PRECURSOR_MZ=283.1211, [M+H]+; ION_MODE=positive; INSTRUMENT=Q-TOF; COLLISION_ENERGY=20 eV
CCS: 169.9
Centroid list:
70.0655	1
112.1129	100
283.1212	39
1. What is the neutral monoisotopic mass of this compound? 282.1135
2. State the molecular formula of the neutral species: C14H19ClN2O2
3. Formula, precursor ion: C14H20ClN2O2+
4. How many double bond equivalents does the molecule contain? 6
5. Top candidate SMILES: CCCN1CCCC1C(=O)Nc1ccc(O)c(Cl)c1
6. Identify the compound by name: N-(3-chloro-4-hydroxyphenyl)-1-propylpyrrolidine-2-carboxamide
